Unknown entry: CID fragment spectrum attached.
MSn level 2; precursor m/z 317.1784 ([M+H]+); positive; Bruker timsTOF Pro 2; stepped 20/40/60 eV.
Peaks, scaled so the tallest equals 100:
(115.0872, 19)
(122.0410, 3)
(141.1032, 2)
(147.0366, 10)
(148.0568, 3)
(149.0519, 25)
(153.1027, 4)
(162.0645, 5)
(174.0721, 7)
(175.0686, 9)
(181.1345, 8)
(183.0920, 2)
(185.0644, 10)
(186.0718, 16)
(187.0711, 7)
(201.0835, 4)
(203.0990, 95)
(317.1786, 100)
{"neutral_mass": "316.1699", "precursor_ion": "C17H22FN4O+", "fragments": "203.0990 C12H12FN2+, 149.0519 C8H6FN2+, 115.0872 C5H11N2O+", "formula": "C17H21FN4O", "rdbe": "9", "groups": "aniline nitrogen; nitrile; urea; benzene ring; piperidine; aryl fluoride", "name": "2-[4-(3-ethyl-2-oxoimidazolidin-1-yl)piperidin-1-yl]-6-fluorobenzonitrile", "smiles": "CCN1CCN(C2CCN(c3cccc(F)c3C#N)CC2)C1=O"}
